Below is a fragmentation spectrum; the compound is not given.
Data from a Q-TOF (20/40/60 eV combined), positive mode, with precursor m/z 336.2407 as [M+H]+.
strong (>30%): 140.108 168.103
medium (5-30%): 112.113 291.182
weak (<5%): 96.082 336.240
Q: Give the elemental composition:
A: C17H29N5O2
Q: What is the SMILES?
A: CN(C)C(CNC(=O)CN1CCCCCCC1=O)c1cnn(C)c1
